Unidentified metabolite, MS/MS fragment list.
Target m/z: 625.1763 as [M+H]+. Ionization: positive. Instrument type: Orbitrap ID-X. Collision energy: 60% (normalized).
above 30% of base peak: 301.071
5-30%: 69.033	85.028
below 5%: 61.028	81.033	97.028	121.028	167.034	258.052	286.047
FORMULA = C28H32O16
SMILES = COc1cc(O)c2c(=O)c(OC3OC(CO)C(O)C(O)C3O)c(-c3ccc(OC4OC(CO)C(O)C(O)C4O)cc3)oc2c1
NAME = Complanatuside
